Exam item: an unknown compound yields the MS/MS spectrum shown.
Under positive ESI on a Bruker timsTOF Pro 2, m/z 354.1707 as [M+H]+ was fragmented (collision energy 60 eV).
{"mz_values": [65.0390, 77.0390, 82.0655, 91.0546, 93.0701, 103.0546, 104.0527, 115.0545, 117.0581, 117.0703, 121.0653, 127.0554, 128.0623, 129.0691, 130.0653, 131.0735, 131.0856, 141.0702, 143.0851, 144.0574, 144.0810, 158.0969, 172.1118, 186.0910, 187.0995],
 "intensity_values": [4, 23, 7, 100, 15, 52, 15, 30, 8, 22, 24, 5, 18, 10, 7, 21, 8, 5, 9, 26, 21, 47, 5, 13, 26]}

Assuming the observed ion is [M+H]+, M is 354.1707 - 1.0073 = 353.1634 Da.
Within 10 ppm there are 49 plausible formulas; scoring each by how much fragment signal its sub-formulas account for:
C14H23N7O2S +0.1 ppm, 98%
C21H23NO4 +2.0 ppm, 95%
C19H25F2NOS +2.6 ppm, 98%
C18H27NO4S -7.5 ppm, 98%
Fragments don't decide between C21H23NO4 and C14H23N7O2S here. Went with C21H23NO4 (+2.0 ppm, RDBE 11).
Product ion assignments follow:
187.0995 C12H13NO+, loss of C9H11O3
158.0969 C11H12N+, loss of C10H12O4
144.0574 C10H8O+, loss of C11H16NO3
121.0653 C8H9O+, loss of C13H15NO3
117.0703 C9H9+, loss of C12H15NO4
115.0545 C9H7+, loss of C12H17NO4
103.0546 C8H7+, loss of C13H17NO4
91.0546 C7H7+, loss of C14H17NO4
77.0390 C6H5+, loss of C15H19NO4; phenyl
Substructure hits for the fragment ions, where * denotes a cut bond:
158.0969 *N1CCC(*)(c2ccccc2)CC1
121.0653 *COc1ccc(C)cc1
91.0546 *c1ccc(C)cc1
77.0390 *c1ccccc1
We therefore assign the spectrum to Cc1ccc(OCC(=O)N2CCC(C(=O)O)(c3ccccc3)CC2)cc1, a compound of formula C21H23NO4.
